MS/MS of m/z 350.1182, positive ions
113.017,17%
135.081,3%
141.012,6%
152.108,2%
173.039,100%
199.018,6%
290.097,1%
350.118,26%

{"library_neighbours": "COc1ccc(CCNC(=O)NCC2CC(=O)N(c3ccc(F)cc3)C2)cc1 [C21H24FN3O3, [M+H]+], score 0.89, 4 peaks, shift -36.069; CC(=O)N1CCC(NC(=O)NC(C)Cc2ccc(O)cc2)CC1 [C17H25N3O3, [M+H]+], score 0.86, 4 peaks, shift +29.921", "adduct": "[M+H]+", "formula": "C16H19N3O4S", "fragments": "141.012 C5H5N2OS+; 113.017 C4H5N2S+", "name": "methyl 2-[2-({[2-(4-methoxyphenyl)ethyl]carbamoyl}amino)-1,3-thiazol-4-yl]acetate", "smiles": "COC(=O)Cc1csc(NC(=O)NCCc2ccc(OC)cc2)n1", "instrument": "Bruker timsTOF Pro 2", "collision_energy": "20 eV", "ccs": "174.3"}
